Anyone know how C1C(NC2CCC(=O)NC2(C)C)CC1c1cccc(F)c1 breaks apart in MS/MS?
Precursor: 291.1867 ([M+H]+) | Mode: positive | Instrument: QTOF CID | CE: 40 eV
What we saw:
mz | 72.080 | 81.070 | 83.086 | 84.045 | 84.080 | 98.097 | 109.045 | 121.047 | 126.092 | 129.070 | 134.053 | 140.108 | 147.061 | 149.077 | 168.139 | 222.188
int | 6.6 | 3.2 | 7.2 | 2.3 | 8.0 | 19.4 | 100.0 | 2.7 | 51.7 | 20.2 | 18.9 | 4.3 | 12.8 | 80.5 | 25.4 | 3.3
CCS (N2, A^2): 171.8
